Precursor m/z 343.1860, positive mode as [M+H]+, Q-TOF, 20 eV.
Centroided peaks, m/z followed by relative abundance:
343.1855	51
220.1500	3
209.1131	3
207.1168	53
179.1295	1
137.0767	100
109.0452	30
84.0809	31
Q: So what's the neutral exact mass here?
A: 342.1777
Q: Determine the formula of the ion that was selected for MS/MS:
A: C17H28FN2O2S+
Q: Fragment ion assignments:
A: 137.0767 C9H10F+; 109.0452 C7H6F+; 84.0809 C5H10N+
Q: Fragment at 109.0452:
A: C7H6F+
Q: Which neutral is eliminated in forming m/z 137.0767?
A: C8H18N2O2S
Q: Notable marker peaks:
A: 109.0452 = fluorobenzyl, 84.0809 = tetrahydropyridinium (piperidine type)
Q: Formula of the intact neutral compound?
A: C17H27FN2O2S
Q: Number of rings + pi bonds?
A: 5
Q: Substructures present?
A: tertiary amine, sulfonamide, benzene ring, piperidine, aryl fluoride
Q: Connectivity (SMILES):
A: CCC(c1ccc(F)cc1)N1CCC(N(C)S(=O)(=O)CC)CC1
